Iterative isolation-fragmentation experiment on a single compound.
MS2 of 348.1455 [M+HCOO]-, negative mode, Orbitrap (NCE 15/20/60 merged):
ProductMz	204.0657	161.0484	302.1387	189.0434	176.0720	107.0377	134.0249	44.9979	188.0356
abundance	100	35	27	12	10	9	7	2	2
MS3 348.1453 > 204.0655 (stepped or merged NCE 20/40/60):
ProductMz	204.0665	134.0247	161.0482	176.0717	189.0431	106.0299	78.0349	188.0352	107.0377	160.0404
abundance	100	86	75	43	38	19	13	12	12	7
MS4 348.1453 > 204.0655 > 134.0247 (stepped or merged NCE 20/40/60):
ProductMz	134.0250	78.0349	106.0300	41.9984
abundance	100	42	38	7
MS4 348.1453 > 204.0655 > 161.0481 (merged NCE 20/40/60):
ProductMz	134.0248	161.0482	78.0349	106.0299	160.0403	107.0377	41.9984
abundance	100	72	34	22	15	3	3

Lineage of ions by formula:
C18H22NO6- -(C7H12O3)-> C11H10NO3- -(C4H6O)-> C7H4NO2-
C18H22NO6- -(C7H12O3)-> C11H10NO3- -(C2H3O)-> C9H7NO2-
1. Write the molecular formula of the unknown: C17H21NO4
2. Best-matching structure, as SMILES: COc1ccc(NC(=O)C2CC(=O)OC23CCCCC3)cc1
3. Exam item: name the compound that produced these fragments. N-(4-methoxyphenyl)-2-oxo-1-oxaspiro[4.5]decane-4-carboxamide
